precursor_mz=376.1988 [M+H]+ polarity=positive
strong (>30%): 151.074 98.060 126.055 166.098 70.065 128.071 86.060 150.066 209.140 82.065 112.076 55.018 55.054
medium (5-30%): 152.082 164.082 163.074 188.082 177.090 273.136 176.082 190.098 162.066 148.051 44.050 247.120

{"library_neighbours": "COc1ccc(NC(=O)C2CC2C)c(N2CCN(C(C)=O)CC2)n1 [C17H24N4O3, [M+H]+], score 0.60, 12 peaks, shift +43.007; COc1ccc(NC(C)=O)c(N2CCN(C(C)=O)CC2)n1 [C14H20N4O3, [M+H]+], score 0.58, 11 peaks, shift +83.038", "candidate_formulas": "C18H31ClFN3S (+1.1 ppm), C18H25N5O4 (+2.3 ppm), C10H30ClN9O2S (-4.4 ppm); 28 CHNOPSFCl formulas within 5 ppm", "formula": "C18H25N5O4", "precursor_ion": "C18H26N5O4+", "smiles": "COc1ccc(NC(=O)C2CCNC(=O)C2)c(N2CCN(C(C)=O)CC2)n1", "instrument": "Orbitrap ID-X", "collision_energy": "NCE 60"}
